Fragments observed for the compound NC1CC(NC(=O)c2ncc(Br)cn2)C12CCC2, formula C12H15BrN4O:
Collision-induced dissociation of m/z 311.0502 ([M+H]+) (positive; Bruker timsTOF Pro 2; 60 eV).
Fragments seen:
30-100%: 156.940 [C4H2BrN2+] / 91.054 [C7H7+] / 77.038 [C6H5+]. 5-30%: 169.073 / 145.077 / 131.929 / 118.064 [C8H8N+] / 118.051 [C7H6N2+] / 104.933 / 93.072 / 82.065 [C5H8N+]. 0-5%: 277.019 [C12H12BrN3+] / 196.084 [C12H10N3+].
CCS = 165.3
